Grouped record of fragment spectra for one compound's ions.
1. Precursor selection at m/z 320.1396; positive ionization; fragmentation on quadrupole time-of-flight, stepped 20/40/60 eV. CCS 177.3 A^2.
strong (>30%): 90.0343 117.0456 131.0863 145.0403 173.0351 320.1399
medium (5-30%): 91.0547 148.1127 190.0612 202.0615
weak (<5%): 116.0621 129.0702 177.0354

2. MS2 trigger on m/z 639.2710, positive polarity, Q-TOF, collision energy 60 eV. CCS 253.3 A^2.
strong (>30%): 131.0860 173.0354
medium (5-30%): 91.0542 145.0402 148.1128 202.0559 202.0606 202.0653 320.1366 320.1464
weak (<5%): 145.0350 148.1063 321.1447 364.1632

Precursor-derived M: 319.1323 from 320.1396 as [M+H]+; 319.1319 from 639.2710 as [2M+H]+.
Q: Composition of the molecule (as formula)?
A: C19H17N3O2
Q: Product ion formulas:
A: from the [M+H]+ precursor, 202.0615 C10H8N3O2+; 173.0351 C9H5N2O2+; 145.0403 C8H5N2O+; 131.0863 C10H11+; 117.0456 C7H5N2+
Q: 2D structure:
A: O=C(c1n[nH]c(=O)c2ccccc12)N1CCC(c2ccccc2)C1
